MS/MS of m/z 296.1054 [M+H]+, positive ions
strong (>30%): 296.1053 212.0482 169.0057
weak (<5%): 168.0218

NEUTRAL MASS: 295.0975
FORMULA: C15H18ClNO3
FRAGMENTS: 212.0482 C10H11ClNO2+; 169.0057 C8H6ClO2+; 168.0218 C8H7ClNO+
SMILES: COc1cc(Cl)ccc1C(=O)N1CCOCC1C1CC1
INSTRUMENT: Bruker timsTOF Pro 2
COLLISION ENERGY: 20 eV
CCS: 165.2
